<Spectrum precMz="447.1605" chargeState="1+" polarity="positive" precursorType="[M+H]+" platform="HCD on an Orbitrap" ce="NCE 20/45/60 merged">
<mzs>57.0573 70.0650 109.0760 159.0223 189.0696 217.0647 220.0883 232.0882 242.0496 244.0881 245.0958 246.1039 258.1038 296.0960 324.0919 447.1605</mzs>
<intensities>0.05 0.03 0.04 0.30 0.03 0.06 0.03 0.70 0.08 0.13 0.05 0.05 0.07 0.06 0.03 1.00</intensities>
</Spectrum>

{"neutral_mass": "446.1536", "formula": "C20H23FN6O3S", "rdbe": "12", "smiles": "COc1ccc(-c2ncnc(N3CC(N(C)S(=O)(=O)c4c(C)n[nH]c4C)C3)c2F)cc1"}
